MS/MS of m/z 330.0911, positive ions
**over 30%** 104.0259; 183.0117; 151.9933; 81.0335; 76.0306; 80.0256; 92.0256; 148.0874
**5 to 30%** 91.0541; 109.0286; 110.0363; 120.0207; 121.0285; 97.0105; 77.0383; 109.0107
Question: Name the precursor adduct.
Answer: [M+H]+
Question: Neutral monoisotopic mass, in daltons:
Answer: 329.0834
Question: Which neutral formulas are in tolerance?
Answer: C16H15N3O3S (+1.2 ppm), C10H21Cl2N5OS (-1.7 ppm), C12H14F2N5O2P (-4.5 ppm), C12H11N9OS (+9.4 ppm); 70 CHNOPSFCl formulas within 10 ppm
Question: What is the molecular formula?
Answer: C16H15N3O3S
Question: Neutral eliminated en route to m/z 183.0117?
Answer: C8H9N3
Question: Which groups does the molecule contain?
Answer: amide, sulfone, benzene ring, imidazole
Question: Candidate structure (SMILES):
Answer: Cc1cccc2[nH]c(NC(=O)c3ccccc3S(C)(=O)=O)nc12
Question: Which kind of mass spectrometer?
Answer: Bruker timsTOF Pro 2
Question: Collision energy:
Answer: 60 eV
Question: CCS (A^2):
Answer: 168.1
